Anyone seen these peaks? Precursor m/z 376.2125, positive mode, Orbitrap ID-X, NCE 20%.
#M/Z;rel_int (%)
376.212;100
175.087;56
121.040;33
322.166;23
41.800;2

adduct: [M+H]+
neutral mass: 375.2059
precursor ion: C22H26N5O+
fragments: 322.166 C18H20N5O+; 175.087 C10H11N2O+; 121.040 C6H5N2O+
formula: C22H25N5O
rdbe: 13
groups: amide, pyridine, piperidine
smiles: C(Nc1ccc(C(=O)N2CCC(c3c[nH]c4ncccc34)CC2)cn1)C1CC1
